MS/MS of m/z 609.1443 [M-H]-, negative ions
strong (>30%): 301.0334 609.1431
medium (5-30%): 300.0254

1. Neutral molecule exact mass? 610.1534
2. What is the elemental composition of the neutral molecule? C27H30O16
3. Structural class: Flavonoids / Flavonoid glycosides
4. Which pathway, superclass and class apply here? Shikimates and Phenylpropanoids; Flavonoids; Flavonols
5. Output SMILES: CC1OC(OCC2OC(Oc3c(-c4ccc(O)c(O)c4)oc4cc(O)cc(O)c4c3=O)C(O)C(O)C2O)C(O)C(O)C1O
6. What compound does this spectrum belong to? RUTIN
7. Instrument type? Orbitrap ID-X
8. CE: 20% (normalized)
